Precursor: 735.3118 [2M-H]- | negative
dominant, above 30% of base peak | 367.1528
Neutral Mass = 368.1597
Formula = C18H20N6O3
Instrument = Bruker timsTOF Pro 2
Collision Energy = 20 eV
Ccs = 262.7
